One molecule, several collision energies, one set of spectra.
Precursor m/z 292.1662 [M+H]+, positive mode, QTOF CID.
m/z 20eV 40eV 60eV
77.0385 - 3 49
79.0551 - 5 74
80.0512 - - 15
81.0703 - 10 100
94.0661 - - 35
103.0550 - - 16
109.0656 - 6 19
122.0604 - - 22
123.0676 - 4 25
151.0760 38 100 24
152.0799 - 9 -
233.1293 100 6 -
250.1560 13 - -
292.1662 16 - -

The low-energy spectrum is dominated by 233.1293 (C13H17N2O2+), the high-energy spectrum by 81.0703 (C6H9+).
Question: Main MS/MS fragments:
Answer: 250.1560 C13H20N3O2+; 233.1293 C13H17N2O2+; 109.0656 C7H9O+; 103.0550 C8H7+; 81.0703 C6H9+; 80.0512 C5H6N+; 79.0551 C6H7+; 77.0385 C6H5+
Question: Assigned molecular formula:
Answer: C15H21N3O3
Question: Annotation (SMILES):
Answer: CC(=O)NC(C)(C)c1noc(-c2cc(C(C)C)oc2C)n1
